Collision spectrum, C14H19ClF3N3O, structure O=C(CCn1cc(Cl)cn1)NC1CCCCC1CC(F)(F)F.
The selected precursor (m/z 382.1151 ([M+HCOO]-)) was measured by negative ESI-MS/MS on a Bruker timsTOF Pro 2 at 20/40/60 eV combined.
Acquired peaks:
S (above 30% of base peak): 336.109 [C14H18ClF3N3O-], 316.103 [C14H17ClF2N3O-], 100.990 [C3H2ClN2-]
